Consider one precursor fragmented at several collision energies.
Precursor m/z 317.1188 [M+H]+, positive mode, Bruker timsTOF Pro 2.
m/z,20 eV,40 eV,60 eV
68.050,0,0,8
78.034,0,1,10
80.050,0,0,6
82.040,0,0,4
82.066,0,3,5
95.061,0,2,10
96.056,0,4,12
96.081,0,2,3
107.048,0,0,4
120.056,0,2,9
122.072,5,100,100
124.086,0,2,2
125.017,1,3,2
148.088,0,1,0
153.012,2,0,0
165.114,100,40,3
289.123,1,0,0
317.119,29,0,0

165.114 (C8H13N4+) rules the low-energy spectrum, and 122.072 (C6H8N3+) rules the high-energy one.
fragments	165.114 C8H13N4+, 122.072 C6H8N3+, 96.056 C4H6N3+, 95.061 C5H7N2+
formula	C14H16N6OS
smiles	c1csc(-c2noc(C(C)NC3CCc4ncnn4C3)n2)c1
